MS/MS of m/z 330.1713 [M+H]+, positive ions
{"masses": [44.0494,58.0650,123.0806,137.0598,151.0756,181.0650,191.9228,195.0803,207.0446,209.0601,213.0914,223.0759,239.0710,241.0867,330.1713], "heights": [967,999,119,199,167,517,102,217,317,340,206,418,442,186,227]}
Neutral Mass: 329.1627
Formula: C19H23NO4
Rdbe: 9
Class: Alkaloids and derivatives > Morphinans
Smiles: COC1=CC2C3Cc4ccc(OC)c(O)c4C2(CCN3C)CC1=O
Name: Sinomenine
Reported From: Sinomenium acutum, Stephania cephalantha
Instrument: Orbitrap ID-X
Collision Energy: NCE 45%
